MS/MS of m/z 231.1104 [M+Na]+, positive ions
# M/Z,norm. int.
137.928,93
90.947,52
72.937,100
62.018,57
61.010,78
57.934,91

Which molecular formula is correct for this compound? C11H16N2O2
Any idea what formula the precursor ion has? C11H16N2NaO2+
Instrument: Orbitrap ID-X
CE: NCE 60%
